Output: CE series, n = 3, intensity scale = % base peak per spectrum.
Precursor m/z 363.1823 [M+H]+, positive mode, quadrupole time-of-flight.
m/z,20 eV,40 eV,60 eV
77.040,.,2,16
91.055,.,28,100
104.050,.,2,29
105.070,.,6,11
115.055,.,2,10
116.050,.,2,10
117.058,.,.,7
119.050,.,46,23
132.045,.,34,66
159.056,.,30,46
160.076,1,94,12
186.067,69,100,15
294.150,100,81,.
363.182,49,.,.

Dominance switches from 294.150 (C19H20NO2+) to 91.055 (C7H7+) across the collision energy range.
FORMULA	C21H22N4O2
NAME	2-methyl-2-phenyl-4-{2-[(1H-1,2,4-triazol-1-yl)methyl]benzoyl}morpholine
SMILES	N1(C(=O)c2ccccc2Cn2cncn2)CCOC(C)(c2ccccc2)C1
